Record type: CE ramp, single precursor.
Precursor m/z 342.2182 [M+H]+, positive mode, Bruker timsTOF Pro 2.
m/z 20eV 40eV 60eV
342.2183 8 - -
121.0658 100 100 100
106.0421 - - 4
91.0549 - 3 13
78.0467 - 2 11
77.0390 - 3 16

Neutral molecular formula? C20H27N3O2
What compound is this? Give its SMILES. COc1ccc(CN2CCCN(C(=O)C3(C#N)CCCC3)CC2)cc1
